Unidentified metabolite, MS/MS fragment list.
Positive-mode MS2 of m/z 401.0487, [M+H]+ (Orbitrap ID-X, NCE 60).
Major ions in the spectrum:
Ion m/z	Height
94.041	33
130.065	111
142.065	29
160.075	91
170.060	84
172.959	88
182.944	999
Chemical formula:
C19H17BrN2O3
Into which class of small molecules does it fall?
Benzenoids > Benzene and substituted derivatives > Benzoic acids and derivatives
Structure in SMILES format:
c12ccccc1c(CC(NC(=O)c1ccc(Br)cc1)C(=O)OC)c[nH]2
